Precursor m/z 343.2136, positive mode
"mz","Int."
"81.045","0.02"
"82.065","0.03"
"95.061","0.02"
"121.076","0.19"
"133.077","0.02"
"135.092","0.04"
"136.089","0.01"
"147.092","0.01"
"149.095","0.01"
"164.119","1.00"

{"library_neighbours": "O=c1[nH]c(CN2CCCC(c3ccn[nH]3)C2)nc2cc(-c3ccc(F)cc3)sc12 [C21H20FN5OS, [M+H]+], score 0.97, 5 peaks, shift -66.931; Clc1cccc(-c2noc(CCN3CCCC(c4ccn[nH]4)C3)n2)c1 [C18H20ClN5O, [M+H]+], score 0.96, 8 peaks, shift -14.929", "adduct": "[M+H]+", "formula": "C19H26N4O2", "fragments": "164.119 C9H14N3+; 135.092 C8H11N2+; 121.076 C7H9N2+", "groups": "amide, tertiary amine, benzene ring, piperidine, pyrazole", "smiles": "Cc1cccc(OCCNC(=O)CN2CCCC(c3ccn[nH]3)C2)c1", "instrument": "Bruker timsTOF Pro 2", "collision_energy": "40 eV", "ccs": "185.9"}
